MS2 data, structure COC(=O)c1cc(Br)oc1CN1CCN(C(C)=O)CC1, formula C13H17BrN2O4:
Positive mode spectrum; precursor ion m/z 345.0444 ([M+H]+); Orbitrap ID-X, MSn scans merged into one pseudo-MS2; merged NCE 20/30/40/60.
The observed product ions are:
| MZ | I(rel) | Annotation |
| ---: | ---: | ---: |
| 50.0151 | 33 | C4H2+ |
| 51.0229 | 42 | C4H3+ |
| 52.0308 | 30 | C4H4+ |
| 53.0386 | 167 | C4H5+ |
| 67.0178 | 141 | C4H3O+ |
| 82.0413 | 28 | C5H6O+ |
| 106.9127 | 30 |  |
| 128.9334 | 113 | C4H2Br+ |
| 130.9491 | 39 | C4H4Br+ |
| 132.9647 | 27 | C4H6Br+ |
| 138.0312 | 28 | C7H6O3+ |
| 145.9362 | 111 | C4H3BrO+ |
| 156.9283 | 124 | C5H2BrO+ |
| 160.9596 | 137 | C5H6BrO+ |
| 188.9546 | 491 | C6H6BrO2+ |
| 216.9498 | 999 | C7H6BrO3+ |
| 345.0446 | 98 | C13H18BrN2O4+ |
